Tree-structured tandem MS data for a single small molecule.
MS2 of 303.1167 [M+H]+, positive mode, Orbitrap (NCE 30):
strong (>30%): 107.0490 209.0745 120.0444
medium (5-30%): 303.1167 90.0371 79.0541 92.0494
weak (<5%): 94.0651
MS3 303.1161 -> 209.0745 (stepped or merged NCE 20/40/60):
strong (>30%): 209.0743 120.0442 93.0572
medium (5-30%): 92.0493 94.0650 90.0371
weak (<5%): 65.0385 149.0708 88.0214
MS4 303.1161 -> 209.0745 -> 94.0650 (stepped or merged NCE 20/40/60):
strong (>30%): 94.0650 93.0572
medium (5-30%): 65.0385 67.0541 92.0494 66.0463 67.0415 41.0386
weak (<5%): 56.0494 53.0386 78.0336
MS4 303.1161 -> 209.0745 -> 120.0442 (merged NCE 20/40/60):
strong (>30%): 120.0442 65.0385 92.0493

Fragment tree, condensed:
C16H19N2O2S+ -(C6H6O)-> C10H13N2OS+ -(C4H5NOS)-> C6H8N+
C16H19N2O2S+ -(C6H6O)-> C10H13N2OS+ -(C3H7NS)-> C7H6NO+
Formula	C16H18N2O2S
Smiles	O=C(Cc1cccnc1)N1CCSC(c2ccco2)CC1
